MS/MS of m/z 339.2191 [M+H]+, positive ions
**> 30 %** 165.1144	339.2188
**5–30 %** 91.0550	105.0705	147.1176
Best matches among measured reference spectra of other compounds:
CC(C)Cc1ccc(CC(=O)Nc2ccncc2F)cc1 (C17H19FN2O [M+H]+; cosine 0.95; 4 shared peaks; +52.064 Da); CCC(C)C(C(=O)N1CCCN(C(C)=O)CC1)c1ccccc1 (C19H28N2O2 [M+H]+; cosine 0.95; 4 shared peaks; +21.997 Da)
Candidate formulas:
C17H35FOS2 (+1.4 ppm), C19H31ClN2O (-2.0 ppm), C20H26N4O (+3.4 ppm), C16H31FO6 (+4.0 ppm), C14H31FN4O2S (-9.9 ppm); 24 CHNOPSFCl formulas within 10 ppm
Determine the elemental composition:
C20H26N4O
Main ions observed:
165.1144 C8H13N4+; 105.0705 C8H9+; 91.0550 C7H7+
In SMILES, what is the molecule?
CC(C)C(Cc1ccccc1)C(=O)N1CCN(c2cccnn2)CC1
What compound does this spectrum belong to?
2-benzyl-3-methyl-1-[4-(pyridazin-3-yl)piperazin-1-yl]butan-1-one
Instrument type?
Bruker timsTOF Pro 2
Energy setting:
20 eV
Collision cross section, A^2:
178.4
